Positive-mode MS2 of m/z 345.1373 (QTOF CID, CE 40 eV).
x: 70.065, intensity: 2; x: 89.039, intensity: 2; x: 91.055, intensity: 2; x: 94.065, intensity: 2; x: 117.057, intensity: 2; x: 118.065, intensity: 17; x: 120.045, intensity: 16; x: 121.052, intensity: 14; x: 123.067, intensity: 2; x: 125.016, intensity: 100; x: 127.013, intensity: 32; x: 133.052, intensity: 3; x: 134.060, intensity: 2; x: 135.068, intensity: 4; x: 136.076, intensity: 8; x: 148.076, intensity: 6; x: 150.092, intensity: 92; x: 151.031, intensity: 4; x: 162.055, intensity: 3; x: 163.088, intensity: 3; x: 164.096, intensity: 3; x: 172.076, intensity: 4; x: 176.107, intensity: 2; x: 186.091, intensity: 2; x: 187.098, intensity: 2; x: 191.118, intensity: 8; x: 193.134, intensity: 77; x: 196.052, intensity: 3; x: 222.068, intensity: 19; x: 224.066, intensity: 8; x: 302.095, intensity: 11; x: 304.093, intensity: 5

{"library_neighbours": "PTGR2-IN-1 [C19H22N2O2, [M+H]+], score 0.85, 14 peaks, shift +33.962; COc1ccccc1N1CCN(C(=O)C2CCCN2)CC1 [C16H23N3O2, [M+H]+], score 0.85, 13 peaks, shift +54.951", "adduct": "[M+H]+", "formula": "C19H21ClN2O2", "groups": "amide; methoxy; aniline nitrogen; benzene ring; piperazine; aryl chloride", "smiles": "COc1ccccc1N1CCN(C(=O)Cc2ccccc2Cl)CC1", "name": "2-(2-chlorophenyl)-1-[4-(2-methoxyphenyl)piperazin-1-yl]ethan-1-one"}
